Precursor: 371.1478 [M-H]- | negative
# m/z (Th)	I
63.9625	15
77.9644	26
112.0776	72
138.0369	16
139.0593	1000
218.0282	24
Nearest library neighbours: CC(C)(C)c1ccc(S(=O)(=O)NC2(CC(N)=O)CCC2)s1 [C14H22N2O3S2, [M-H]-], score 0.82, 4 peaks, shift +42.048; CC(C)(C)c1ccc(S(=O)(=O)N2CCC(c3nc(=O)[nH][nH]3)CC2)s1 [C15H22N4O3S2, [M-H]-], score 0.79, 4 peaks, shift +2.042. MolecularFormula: C17H28N2O3S2. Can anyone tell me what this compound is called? 5-tert-butyl-N-[3-(2-oxoazepan-1-yl)propyl]thiophene-2-sulfonamide. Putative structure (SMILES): CC(C)(C)c1ccc(S(=O)(=O)NCCCN2CCCCCC2=O)s1. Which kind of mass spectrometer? Bruker timsTOF Pro 2. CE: 60 eV. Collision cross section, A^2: 195.1.
